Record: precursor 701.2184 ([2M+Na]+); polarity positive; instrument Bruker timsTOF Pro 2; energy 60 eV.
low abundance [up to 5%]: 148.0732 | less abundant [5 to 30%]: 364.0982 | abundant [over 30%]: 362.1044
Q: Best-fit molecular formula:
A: C16H21NO5S
Q: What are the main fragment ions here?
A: 362.1044 C16H21NNaO5S+
Q: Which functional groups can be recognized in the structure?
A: carboxylic acid; amide; sulfone; benzene ring; piperidine
Q: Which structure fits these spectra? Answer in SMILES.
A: C1(c2ccccc2C(=O)O)CCN(C(=O)C(C)S(C)(=O)=O)CC1
